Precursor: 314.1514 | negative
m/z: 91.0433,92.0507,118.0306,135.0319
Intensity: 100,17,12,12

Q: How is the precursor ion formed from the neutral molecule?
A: [M-H]-
Q: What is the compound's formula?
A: C17H21N3O3
Q: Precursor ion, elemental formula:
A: C17H20N3O3-
Q: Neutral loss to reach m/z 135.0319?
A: C10H15N2O
Q: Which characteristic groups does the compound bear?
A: ester, amide, benzene ring, pyrazole
Q: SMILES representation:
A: CCOC(=O)c1ccc(NC(=O)Cc2c(C)nn(C)c2C)cc1
Q: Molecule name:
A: ethyl 4-[2-(1,3,5-trimethyl-1H-pyrazol-4-yl)acetamido]benzoate
Q: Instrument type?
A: Bruker timsTOF Pro 2
Q: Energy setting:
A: 60 eV
Q: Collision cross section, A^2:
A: 186.9
